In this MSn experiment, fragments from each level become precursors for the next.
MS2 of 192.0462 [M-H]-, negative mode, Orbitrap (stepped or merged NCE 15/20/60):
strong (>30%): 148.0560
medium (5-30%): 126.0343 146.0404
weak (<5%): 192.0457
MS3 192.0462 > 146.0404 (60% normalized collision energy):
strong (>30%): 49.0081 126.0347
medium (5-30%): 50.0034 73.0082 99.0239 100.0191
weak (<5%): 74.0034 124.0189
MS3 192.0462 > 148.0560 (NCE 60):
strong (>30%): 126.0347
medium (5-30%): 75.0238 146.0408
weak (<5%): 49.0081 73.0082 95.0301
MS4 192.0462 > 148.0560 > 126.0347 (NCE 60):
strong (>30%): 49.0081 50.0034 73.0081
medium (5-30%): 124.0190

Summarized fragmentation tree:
C10H7FNO2- -(CH2O2)-> C9H5FN-
C10H7FNO2- -(CO2)-> C9H7FN- -(FH3)-> C9H4N-
Q: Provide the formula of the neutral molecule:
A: C10H8FNO2
Q: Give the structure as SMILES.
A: c1(F)ccc2c(CC(=O)O)c[nH]c2c1
Q: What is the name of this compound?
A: 6-Fluoroindole-3-acetic acid
